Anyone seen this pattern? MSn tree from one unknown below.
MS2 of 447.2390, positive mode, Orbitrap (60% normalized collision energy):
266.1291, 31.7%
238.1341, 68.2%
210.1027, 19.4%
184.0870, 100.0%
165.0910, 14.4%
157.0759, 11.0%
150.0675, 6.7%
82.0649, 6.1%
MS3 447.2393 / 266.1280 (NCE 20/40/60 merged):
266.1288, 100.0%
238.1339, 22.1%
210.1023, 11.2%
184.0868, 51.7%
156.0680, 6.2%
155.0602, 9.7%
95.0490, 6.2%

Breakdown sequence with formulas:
C26H31N4O3+, minus C10H15NO2 gives C16H16N3O+
adduct: [M+H]+
formula: C26H30N4O3
smiles: COc1ccc(CCNC(=O)C2CCN(c3ccc(-c4ccccc4)nn3)CC2)cc1OC
